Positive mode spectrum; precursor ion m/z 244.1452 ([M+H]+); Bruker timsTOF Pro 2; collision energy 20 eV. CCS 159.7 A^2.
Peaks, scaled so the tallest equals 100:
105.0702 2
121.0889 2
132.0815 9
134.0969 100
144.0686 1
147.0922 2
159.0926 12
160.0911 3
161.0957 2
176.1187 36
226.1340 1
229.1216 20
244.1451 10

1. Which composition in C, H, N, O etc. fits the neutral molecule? C14H17N3O
2. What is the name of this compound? N-[(5-cyclopropyl-1,2,4-oxadiazol-3-yl)methyl]-2,6-dimethylaniline
3. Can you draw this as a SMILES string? Cc1cccc(C)c1NCc1noc(C2CC2)n1
